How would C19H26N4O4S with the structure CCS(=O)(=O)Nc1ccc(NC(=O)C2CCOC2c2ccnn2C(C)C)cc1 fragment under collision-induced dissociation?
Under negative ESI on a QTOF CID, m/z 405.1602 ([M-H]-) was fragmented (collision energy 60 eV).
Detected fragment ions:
63.962(8) <O2S->
93.002(23) <C2H5O2S->
106.030(77) <C6H4NO->
107.061(33) <C6H7N2->
133.041(100) <C7H5N2O->
177.067(32) <C9H9N2O2->
246.123(8)
311.152(19) <C17H19N4O2->
CCS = 199.5
